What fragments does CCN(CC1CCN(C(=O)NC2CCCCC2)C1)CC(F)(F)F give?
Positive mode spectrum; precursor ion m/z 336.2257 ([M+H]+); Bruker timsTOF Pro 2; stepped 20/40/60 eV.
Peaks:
(83.086, 0.024)
(84.081, 0.511)
(92.031, 0.088)
(112.038, 0.221)
(140.069, 0.857)
(209.165, 0.045)
(211.142, 1.000)
(237.121, 0.317)
(254.147, 0.039)
(336.226, 0.956)
